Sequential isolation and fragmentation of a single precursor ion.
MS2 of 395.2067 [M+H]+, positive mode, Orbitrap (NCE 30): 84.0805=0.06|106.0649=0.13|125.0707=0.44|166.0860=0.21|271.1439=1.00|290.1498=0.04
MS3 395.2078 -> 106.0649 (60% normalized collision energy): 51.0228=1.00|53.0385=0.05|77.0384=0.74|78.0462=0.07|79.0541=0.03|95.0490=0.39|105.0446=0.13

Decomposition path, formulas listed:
C22H27N4O3+ -(C15H19N3O3)-> C7H8N+
Q: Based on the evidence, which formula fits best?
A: C22H26N4O3
Q: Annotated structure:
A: CCc1cnc(OC2CCN(C(=O)C3CC(=O)N(c4ccccc4)C3)CC2)nc1
